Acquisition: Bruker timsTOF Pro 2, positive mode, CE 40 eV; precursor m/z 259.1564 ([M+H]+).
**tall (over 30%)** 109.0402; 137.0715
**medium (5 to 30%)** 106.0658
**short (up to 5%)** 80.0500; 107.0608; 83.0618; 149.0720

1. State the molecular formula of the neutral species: C14H18N4O
2. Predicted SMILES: CCn1ncc(C(=O)NC(C)c2cccnc2)c1C
